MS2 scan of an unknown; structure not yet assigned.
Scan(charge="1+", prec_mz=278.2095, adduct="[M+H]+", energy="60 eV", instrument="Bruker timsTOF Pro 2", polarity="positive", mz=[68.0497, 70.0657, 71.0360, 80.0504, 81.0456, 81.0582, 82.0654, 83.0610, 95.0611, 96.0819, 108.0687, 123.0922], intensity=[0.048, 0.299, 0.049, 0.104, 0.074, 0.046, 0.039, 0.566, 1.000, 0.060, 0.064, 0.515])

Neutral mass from [M+H]+: 278.2095 - 1.0073 = 277.2022 Da.
Against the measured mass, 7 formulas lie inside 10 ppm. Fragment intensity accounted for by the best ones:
C10H24FN7O -1.5 ppm, 47%
C13H23N7 +2.6 ppm, 100%
C17H27NO2 -7.1 ppm, 23%
C10H27N7S -9.5 ppm, 39%
C13H23N7 explains the most fragment signal, so it is taken as the formula (+2.6 ppm, 6 rings plus double bonds).
Taking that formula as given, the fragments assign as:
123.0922 C7H11N2+, loss of C6H13N5
108.0687 C6H8N2+, loss of C7H16N5
95.0611 C5H7N2+, loss of C8H17N5
83.0610 C4H7N2+, loss of C9H17N5
81.0456 C4H5N2+, loss of C9H19N5
80.0504 C5H6N+, loss of C8H18N6
71.0360 CH3N4+, loss of C12H21N3
70.0657 C4H8N+, loss of C9H16N6
68.0497 C4H6N+, loss of C9H18N6
Q: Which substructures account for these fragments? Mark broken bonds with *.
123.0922 *C(C)Cn1cc(C)cn1
95.0611 *Cn1cc(C)cn1
83.0610 *n1cc(C)cn1
81.0456 *n1cc(C)cn1
Matched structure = [(1-butyl-1H-1,2,3,4-tetrazol-5-yl)methyl][1-(4-methyl-1H-pyrazol-1-yl)propan-2-yl]amine, C13H23N7, CCCCn1nnnc1CNC(C)Cn1cc(C)cn1
